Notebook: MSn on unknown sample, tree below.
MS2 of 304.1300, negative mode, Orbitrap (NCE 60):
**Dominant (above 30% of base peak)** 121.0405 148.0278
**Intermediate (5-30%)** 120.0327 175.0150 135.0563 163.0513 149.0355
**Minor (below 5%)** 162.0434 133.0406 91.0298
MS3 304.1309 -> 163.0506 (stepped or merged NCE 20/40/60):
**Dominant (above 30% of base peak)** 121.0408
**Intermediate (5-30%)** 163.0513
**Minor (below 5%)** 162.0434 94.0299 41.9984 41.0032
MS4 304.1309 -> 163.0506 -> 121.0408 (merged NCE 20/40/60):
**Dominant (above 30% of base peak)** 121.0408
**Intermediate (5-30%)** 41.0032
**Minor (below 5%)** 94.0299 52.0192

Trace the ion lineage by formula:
C15H18N3O4- -(C7H11NO2)-> C8H7N2O2- -(C2H2O)-> C6H5N2O-
adduct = [M-H]-
formula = C15H19N3O4
smiles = NC(C(=O)Nc1ccc2c(c1)OCC(=O)N2)C1CCOCC1
